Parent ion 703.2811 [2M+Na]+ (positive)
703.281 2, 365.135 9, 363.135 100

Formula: C16H24N2O4S
Instrument: Bruker timsTOF Pro 2
Collision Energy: 20 eV
Ccs: 261.0
